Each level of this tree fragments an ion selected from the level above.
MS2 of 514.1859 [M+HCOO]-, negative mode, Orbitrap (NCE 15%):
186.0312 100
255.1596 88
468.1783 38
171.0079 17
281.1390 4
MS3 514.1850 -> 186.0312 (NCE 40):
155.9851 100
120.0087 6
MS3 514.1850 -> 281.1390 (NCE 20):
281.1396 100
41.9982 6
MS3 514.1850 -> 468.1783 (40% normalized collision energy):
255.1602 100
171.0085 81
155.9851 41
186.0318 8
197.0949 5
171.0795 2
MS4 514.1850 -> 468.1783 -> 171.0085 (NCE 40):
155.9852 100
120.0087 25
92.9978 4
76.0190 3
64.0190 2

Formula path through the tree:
C25H29ClN5O5- -(CH2O2)-> C24H27ClN5O3-
Formula	C24H28ClN5O3
Smiles	COc1cc(OC)c(NC(=O)Nc2ccc3nc(N4CCN(C)CC4)cc(C)c3c2)cc1Cl
